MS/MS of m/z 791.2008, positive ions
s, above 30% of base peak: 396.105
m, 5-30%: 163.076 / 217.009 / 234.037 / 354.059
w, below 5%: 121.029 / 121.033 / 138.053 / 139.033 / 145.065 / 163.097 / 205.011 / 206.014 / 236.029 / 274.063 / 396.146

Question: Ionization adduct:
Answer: [2M+H]+
Question: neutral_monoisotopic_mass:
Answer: 395.0973
Question: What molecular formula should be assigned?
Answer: C17H21N3O4S2
Question: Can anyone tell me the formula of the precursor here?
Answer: C34H43N6O8S4+
Question: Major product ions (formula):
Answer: 145.065 C10H9O+; 139.033 C6H7N2S+
Question: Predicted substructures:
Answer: amide, sulfonamide, benzene ring, thiazole
Question: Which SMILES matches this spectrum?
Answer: CC(C)Oc1ccccc1C(=O)N1CCc2nc(NS(C)(=O)=O)sc2C1
Question: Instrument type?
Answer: Bruker timsTOF Pro 2
Question: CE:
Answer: 20/40/60 eV combined
Question: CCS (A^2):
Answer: 268.1
